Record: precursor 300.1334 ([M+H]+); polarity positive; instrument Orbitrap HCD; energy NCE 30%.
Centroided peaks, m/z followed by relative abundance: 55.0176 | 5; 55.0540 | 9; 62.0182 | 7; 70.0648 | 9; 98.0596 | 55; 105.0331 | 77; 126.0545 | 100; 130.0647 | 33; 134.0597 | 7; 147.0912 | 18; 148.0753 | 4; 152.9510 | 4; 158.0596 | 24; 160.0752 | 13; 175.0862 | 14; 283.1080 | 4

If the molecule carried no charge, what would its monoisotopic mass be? 299.1270
Elemental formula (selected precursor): C16H18N3O3+
Predicted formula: C16H17N3O3
Can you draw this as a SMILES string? Cc1noc(-c2ccccc2)c1NC(=O)C1CCNC(=O)C1
